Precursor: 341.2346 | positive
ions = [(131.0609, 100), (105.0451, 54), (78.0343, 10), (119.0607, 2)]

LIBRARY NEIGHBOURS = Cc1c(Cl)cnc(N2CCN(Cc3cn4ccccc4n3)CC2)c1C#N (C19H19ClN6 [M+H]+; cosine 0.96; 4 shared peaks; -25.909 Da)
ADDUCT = [M+H]+
NEUTRAL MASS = 340.2263
CANDIDATE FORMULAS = C20H28N4O (+3.0 ppm), C20H36S2 (+4.4 ppm), C16H34ClFN2O2 (-5.8 ppm); 20 CHNOPSFCl formulas within 10 ppm
FORMULA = C20H28N4O
FRAGMENTS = 131.0609 C8H7N2+; 105.0451 C6H5N2+; 78.0343 C5H4N+
SMILES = O=C(CC1CCCC1)NC1CCN(Cc2cn3ccccc3n2)CC1
NAME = 2-cyclopentyl-N-[1-({imidazo[1,2-a]pyridin-2-yl}methyl)piperidin-4-yl]acetamide
INSTRUMENT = Bruker timsTOF Pro 2
COLLISION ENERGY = 60 eV
CCS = 188.7
